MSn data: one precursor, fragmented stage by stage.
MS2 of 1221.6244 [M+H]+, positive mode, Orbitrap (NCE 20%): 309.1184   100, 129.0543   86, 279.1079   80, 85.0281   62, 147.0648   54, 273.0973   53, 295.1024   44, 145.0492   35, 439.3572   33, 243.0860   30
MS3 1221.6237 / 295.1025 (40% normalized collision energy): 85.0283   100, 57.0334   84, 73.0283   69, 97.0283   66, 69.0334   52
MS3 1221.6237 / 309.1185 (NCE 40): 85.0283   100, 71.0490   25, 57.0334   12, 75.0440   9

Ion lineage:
C59H97O26+, minus C48H78O17 gives C11H19O9+
C59H97O26+, minus C47H76O17 gives C12H21O9+
Best-fit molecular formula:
C59H96O26
Which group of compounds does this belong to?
Lipids and lipid-like molecules > Prenol lipids
Which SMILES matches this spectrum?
CC1OC(OC2C(CO)OC(OCC3OC(OC(=O)C45CCC(C)(C)CC4C4=CCC6C7(C)CCC(OC8OCC(O)C(O)C8OC8OC(CO)C(O)C(O)C8O)C(C)(C)C7CCC6(C)C4(C)CC5)C(O)C(O)C3O)C(O)C2O)C(O)C(O)C1O
Proper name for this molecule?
Ciwujianoside A1
Source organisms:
Eleutherococcus senticosus, Anemone flaccida and others
